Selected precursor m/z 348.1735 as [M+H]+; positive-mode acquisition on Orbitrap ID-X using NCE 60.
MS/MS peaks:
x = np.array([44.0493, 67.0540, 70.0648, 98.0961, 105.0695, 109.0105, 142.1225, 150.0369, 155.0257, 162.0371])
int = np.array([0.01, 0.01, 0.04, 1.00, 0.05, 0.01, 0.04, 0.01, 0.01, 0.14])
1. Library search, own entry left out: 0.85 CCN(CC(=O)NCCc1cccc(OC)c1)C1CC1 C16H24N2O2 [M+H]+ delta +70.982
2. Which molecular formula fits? C18H25N3O2S
3. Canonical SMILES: O=C(CN1CCCCC1CCO)NCCc1nc2ccccc2s1
